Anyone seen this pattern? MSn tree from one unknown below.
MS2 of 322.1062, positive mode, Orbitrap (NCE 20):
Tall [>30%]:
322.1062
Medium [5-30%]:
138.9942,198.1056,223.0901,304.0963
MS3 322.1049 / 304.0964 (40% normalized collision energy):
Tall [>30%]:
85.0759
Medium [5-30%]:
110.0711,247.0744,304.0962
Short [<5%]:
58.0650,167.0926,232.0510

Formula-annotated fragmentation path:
C14H17ClN5O2+, minus H2O gives C14H15ClN5O+
{"adduct": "[M+H]+", "formula": "C14H16ClN5O2", "smiles": "COc1nc(CNC(=O)c2ccccc2Cl)nc(N(C)C)n1"}
